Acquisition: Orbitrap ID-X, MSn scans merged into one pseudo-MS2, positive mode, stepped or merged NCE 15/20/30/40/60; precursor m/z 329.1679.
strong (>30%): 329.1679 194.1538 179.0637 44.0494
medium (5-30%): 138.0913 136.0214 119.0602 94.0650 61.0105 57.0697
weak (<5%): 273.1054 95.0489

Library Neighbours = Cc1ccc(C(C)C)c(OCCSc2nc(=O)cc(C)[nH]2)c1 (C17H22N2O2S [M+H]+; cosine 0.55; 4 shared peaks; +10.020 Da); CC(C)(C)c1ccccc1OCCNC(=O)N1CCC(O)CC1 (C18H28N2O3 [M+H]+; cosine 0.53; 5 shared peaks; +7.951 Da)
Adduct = [M+H]+
Formula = C19H24N2OS
Fragments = 194.1538 C12H20NO+; 179.0637 C9H11N2S+; 44.0494 C2H6N+
Groups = aniline nitrogen, benzene ring
Smiles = CC(C)(C)c1ccc(OCCNC(=S)Nc2ccccc2)cc1
Name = 1-[2-(4-tert-butylphenoxy)ethyl]-3-phenylthiourea
